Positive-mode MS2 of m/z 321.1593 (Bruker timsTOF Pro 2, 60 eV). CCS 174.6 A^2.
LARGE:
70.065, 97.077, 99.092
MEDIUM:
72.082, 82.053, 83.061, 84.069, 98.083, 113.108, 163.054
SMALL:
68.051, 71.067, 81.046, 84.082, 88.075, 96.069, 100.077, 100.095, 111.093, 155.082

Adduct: [M+H]+
Neutral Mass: 320.1518
Formula: C12H24N4O4S
Smiles: CC(C(=O)O)N1CCN(S(=O)(=O)N2CCN(C)CC2)CC1
Name: 2-{4-[(4-methylpiperazin-1-yl)sulfonyl]piperazin-1-yl}propanoic acid
